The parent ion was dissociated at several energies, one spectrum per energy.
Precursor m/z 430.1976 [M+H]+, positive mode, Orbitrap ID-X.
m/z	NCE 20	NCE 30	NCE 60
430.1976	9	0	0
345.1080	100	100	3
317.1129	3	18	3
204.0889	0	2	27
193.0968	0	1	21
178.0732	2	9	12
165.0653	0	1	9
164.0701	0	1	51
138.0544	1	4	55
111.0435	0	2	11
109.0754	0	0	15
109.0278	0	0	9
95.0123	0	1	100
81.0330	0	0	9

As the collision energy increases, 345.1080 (C17H17N2O6+) gives way to 95.0123 (C5H3O2+) as the dominant ion.
1. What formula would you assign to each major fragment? 345.1080 C17H17N2O6+; 317.1129 C16H17N2O5+; 204.0889 C11H12N2O2+; 193.0968 C10H13N2O2+; 178.0732 C9H10N2O2+; 164.0701 C9H10NO2+; 138.0544 C7H8NO2+; 111.0435 C6H7O2+
2. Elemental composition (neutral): C22H27N3O6
3. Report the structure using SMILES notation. O=C(COc1coc(CN2CCN(C(=O)c3ccco3)CC2)cc1=O)N1CCCCC1
